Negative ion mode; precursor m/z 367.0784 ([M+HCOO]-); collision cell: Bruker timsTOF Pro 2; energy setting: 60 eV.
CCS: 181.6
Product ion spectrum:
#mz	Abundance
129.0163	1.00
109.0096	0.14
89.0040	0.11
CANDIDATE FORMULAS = C12H16F2N2O4S (+1.0 ppm), C8H15FN8OS2 (+2.4 ppm), C10H18F3O6P (+2.8 ppm), C8H16ClN8O2P (-6.3 ppm); 88 CHNOPSFCl formulas within 10 ppm
FORMULA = C12H16F2N2O4S
SMILES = CS(=O)(=O)CCNC(=O)NCCOc1ccc(F)cc1F
